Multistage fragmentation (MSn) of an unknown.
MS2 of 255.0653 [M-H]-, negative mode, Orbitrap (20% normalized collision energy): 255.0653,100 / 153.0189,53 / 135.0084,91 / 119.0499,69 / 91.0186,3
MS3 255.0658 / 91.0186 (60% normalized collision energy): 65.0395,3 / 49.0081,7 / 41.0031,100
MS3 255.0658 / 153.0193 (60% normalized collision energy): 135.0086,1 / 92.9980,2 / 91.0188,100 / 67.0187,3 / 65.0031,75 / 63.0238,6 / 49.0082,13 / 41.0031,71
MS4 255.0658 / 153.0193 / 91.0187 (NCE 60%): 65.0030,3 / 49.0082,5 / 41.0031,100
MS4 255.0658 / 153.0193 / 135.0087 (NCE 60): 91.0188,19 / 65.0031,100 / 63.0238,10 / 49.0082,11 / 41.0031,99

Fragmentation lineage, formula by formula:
C15H11O4-, minus C9H8O3 gives C6H3O-
Formula	C15H12O4
Np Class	Shikimates and Phenylpropanoids; Flavonoids; Flavanones
Smiles	O=C1CC(c2ccc(O)cc2)Oc2cc(O)ccc21
Name	Liquiritigenin
